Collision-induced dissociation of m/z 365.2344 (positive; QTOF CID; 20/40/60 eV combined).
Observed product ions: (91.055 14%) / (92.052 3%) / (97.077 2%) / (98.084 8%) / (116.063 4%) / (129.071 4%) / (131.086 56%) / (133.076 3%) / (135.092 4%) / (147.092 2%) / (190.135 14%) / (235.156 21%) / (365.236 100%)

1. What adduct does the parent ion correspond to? [M+H]+
2. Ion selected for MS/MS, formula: C22H29N4O+
3. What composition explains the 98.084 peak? C5H10N2+
4. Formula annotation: C22H28N4O
5. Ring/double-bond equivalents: 11
6. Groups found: amide, tertiary amine, benzene ring, pyridine, piperazine
7. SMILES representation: O=C(CN1CCN(Cc2ccccn2)CC1)NC1CCCc2ccccc21
